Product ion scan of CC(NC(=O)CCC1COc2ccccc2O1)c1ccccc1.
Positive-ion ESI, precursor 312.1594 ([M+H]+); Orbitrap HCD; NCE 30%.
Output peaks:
[83.0489 28, 98.0598 79, 105.0697 1000, 147.0440 165, 149.0596 33, 173.0599 65, 191.0703 367, 208.0971 45]
